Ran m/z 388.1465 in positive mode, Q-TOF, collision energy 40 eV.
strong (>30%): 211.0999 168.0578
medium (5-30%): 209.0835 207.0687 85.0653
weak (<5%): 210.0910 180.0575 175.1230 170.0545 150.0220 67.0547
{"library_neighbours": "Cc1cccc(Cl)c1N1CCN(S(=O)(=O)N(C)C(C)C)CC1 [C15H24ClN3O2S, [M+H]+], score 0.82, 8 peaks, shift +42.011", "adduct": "[M+H]+", "candidate_formulas": "C17H26ClN3O3S (+2.3 ppm), C14H24ClF2N3O5 (+5.1 ppm), C11H25N5O8S (-8.2 ppm); 111 CHNOPSFCl formulas within 10 ppm", "formula": "C17H26ClN3O3S", "fragments": "211.0999 C11H16ClN2+, 207.0687 C11H12ClN2+, 168.0578 C9H11ClN+", "smiles": "Cc1cccc(Cl)c1N1CCN(S(=O)(=O)N(C)C2CCOCC2)CC1"}
